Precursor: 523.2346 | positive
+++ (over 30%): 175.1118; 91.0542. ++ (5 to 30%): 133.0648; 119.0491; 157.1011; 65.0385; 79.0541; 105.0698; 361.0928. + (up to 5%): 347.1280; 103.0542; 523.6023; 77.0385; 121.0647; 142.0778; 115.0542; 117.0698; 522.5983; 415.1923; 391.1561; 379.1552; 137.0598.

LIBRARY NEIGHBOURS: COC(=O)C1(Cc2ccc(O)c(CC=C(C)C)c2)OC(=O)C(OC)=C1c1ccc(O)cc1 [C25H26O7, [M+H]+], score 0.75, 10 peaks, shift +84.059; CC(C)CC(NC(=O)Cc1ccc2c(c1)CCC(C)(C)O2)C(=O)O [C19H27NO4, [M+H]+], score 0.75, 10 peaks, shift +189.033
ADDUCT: [M+H]+
FORMULA: C30H34O8
FRAGMENTS: 175.1118 C12H15O+, 157.1011 C12H13+, 133.0648 C9H9O+, 119.0491 C8H7O+, 105.0698 C8H9+, 91.0542 C7H7+, 79.0541 C6H7+, 65.0385 C5H5+
DIAGNOSTIC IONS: 91.0542 = benzyl/tropylium; 77.0385 = phenyl
SMILES: COC(=O)C1(Cc2ccc(O)c(CC=C(C)C)c2)OC(=O)C(OC)=C1c1cc(O)c(O)c(CC=C(C)C)c1
INSTRUMENT: Orbitrap ID-X, MSn scans merged into one pseudo-MS2
COLLISION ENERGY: stepped or merged NCE 20/30/40/60
